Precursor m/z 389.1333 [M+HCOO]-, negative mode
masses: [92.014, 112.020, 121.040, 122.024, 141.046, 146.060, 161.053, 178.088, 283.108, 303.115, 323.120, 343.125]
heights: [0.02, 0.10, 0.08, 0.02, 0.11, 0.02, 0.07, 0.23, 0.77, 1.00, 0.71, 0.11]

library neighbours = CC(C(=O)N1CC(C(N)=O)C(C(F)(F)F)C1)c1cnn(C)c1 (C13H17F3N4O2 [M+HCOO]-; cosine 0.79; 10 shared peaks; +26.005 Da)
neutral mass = 344.1348
candidate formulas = C16H19F3N2O3 (+0.9 ppm), C21H25ClS (-4.2 ppm), C24H18F2 (-7.4 ppm), C14H18F6N2O (+8.0 ppm), C11H17F5N6O (-9.6 ppm); 70 CHNOPSFCl formulas within 10 ppm
formula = C16H19F3N2O3
fragments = 343.125 C16H18F3N2O3-; 323.120 C16H17F2N2O3-; 303.115 C16H16FN2O3-; 283.108 C16H15N2O3-; 178.088 C10H12NO2-; 161.053 C6H7F2N2O-; 121.040 C6H5N2O-
smiles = COc1ccccc1CCC(=O)N1CC(C(N)=O)C(C(F)(F)F)C1
instrument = Bruker timsTOF Pro 2
collision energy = 20 eV
ccs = 191.8
